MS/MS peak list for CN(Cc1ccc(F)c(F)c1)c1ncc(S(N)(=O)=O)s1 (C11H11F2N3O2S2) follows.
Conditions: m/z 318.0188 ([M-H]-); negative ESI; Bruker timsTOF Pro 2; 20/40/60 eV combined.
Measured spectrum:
BIG PEAKS: 77.9663 [NO2S-] / 111.9980 / 190.9834 / 318.0194 [C11H10F2N3O2S2-] | MID-SIZE PEAKS: 78.9743 [HNO2S-] / 79.9402 / 126.0138 / 127.0209 / 134.9456 | SMALL PEAKS: 63.9638 [O2S-] / 149.9564
CCS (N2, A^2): 173.9
